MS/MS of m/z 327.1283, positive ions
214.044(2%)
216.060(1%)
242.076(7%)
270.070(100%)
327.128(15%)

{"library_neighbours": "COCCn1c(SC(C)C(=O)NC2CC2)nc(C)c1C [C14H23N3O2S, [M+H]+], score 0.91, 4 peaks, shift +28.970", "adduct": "[M+H]+", "candidate_formulas": "C17H18N4OS (+2.7 ppm), C15H20FN2O3P (+4.5 ppm), C14H16F2N4O3 (+6.1 ppm), C14H28ClO2PS (-7.9 ppm); 53 CHNOPSFCl formulas within 10 ppm", "formula": "C17H18N4OS", "fragments": "270.070 C14H12N3OS+, 242.076 C13H12N3S+", "name": "N-cyclopropyl-2-({5-methyl-[1,2,4]triazolo[4,3-a]quinolin-1-yl}sulfanyl)propanamide", "smiles": "Cc1cc2nnc(SC(C)C(=O)NC3CC3)n2c2ccccc12", "instrument": "Bruker timsTOF Pro 2", "collision_energy": "20 eV", "ccs": "175.2"}
